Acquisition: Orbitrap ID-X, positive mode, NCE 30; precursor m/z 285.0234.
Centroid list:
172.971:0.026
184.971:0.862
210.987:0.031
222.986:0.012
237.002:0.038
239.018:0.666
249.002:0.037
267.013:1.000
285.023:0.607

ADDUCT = [M+H]+
NEUTRAL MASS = 284.0160
PRECURSOR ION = C11H14BrN2O2+
FRAGMENTS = 267.013 C11H12BrN2O+; 249.002 C11H10BrN2+; 239.018 C10H12BrN2+; 237.002 C10H10BrN2+; 184.971 C6H6BrN2+
NEUTRAL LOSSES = H2O (water) to 267.013; H4O2 (two waters) to 249.002; CH2O2 (formic acid (or H2O + CO)) to 239.018
FORMULA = C11H13BrN2O2
RDBE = 6
GROUPS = carboxylic acid, pyridine, piperidine, aryl bromide
SMILES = O=C(O)C1CCN(c2cccc(Br)n2)CC1
